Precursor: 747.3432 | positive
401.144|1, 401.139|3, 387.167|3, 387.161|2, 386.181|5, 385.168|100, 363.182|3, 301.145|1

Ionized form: [2M+Na]+
Exact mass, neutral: 362.1776
Which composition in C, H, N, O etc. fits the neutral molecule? C18H26N4O2S
Instrument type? Bruker timsTOF Pro 2
Energy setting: stepped 20/40/60 eV
CCS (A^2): 261.6
